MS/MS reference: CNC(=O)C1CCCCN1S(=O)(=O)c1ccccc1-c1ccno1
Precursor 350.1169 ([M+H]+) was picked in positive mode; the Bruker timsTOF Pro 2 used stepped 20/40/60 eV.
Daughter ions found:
[83.0731,4] C5H9N+
[84.0811,31] C5H10N+
[89.0389,29]
[97.0109,5] C5H5S+
[109.0110,6]
[116.0499,18] C8H6N+
[144.0449,6] C9H6NO+
[153.0011,27] C7H5O2S+
[208.0068,12] C9H6NO3S+
[291.0803,100] C14H15N2O3S+
[293.0783,6]
[350.1172,6] C16H20N3O4S+
CCS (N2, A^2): 170.2
